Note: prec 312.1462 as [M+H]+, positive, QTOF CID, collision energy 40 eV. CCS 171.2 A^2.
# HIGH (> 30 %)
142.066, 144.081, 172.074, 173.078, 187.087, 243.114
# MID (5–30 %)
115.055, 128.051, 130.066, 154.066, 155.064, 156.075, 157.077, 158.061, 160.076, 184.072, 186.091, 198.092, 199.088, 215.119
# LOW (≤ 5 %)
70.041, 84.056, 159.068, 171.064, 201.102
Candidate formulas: C16H17N5O2 (+2.2 ppm), C13H21ClF3N3 (+4.2 ppm), C12H25NO6S (-4.3 ppm), C8H22ClN9S (-5.8 ppm), C13H27ClNO3P (-8.9 ppm); 28 CHNOPSFCl formulas within 10 ppm
Empirical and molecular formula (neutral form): C16H17N5O2
Annotated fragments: 243.114 C14H15N2O2+, 215.119 C13H15N2O+, 187.087 C11H11N2O+, 160.076 C10H10NO+, 154.066 C11H8N+, 144.081 C10H10N+, 142.066 C10H8N+, 130.066 C9H8N+
Top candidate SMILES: COc1cc(CNC(=O)C(C)n2cncn2)c2ccccc2n1
